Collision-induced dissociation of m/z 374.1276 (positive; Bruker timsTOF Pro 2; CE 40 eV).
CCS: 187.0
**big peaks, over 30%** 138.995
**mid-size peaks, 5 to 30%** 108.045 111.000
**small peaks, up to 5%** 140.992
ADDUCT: [M+H]+
FORMULA: C19H20ClN3O3
SMILES: Cc1cc(O)nc(C(=O)N2CCCN(C(=O)c3ccc(Cl)cc3)CC2)c1
